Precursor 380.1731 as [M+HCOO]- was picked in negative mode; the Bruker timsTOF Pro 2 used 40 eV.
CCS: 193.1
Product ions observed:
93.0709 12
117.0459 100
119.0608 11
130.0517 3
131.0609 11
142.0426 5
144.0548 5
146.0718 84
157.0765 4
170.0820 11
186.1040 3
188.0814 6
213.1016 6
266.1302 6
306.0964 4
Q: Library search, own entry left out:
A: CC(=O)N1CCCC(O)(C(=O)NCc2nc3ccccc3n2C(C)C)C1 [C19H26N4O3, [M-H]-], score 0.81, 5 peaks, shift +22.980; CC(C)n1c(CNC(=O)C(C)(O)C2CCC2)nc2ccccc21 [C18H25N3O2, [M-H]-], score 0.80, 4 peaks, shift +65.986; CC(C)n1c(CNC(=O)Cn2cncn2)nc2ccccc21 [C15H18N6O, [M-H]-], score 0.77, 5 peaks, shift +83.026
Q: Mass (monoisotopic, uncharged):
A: 335.1746
Q: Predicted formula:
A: C19H21N5O
Q: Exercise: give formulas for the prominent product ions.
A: 146.0718 C8H8N3-; 117.0459 C7H5N2-; 93.0709 C7H9-
Q: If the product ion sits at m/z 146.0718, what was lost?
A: C12H14N2O3
Q: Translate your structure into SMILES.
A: C(=O)(CCC1(CCC#C)N=N1)NCc1nc2ccccc2n1C1CC1
